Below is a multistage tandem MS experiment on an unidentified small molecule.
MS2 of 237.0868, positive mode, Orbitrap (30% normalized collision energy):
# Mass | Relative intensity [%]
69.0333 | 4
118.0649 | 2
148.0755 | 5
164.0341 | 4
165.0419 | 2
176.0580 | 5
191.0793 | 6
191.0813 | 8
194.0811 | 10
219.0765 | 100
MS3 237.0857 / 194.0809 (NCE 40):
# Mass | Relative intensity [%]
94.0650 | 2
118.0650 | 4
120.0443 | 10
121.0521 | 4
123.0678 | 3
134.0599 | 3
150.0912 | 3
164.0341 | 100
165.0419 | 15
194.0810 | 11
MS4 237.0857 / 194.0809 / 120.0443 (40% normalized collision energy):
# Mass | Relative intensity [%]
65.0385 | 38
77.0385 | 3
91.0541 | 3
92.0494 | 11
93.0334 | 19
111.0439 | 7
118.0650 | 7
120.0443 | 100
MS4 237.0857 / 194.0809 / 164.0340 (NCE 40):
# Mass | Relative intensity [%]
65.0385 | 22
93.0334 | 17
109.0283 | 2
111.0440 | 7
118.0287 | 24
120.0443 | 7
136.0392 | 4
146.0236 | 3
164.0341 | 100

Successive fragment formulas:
C11H13N2O4+, minus CHNO gives C10H12NO3+, minus C3H6O2 gives C7H6NO+
C11H13N2O4+, minus CHNO gives C10H12NO3+, minus C2H6 gives C8H6NO3+
{"adduct": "[M+H]+", "formula": "C11H12N2O4", "smiles": "COc1ccc(C(=O)O)cc1N1CCNC1=O"}
